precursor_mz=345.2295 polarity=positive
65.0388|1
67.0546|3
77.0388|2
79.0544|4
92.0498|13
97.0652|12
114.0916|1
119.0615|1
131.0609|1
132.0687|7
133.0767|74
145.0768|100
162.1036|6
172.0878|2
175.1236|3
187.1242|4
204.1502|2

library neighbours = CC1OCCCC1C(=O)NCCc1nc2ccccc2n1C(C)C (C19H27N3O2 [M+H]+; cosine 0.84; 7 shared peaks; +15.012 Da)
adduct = [M+H]+
formula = C19H28N4O2
fragments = 145.0768 C9H9N2+; 133.0767 C8H9N2+; 92.0498 C6H6N+
name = 2-amino-2-(oxan-4-yl)-N-{2-[1-(propan-2-yl)-1H-1,3-benzodiazol-2-yl]ethyl}acetamide
smiles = CC(C)n1c(CCNC(=O)C(N)C2CCOCC2)nc2ccccc21
instrument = Bruker timsTOF Pro 2
collision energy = 60 eV
ccs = 183.7
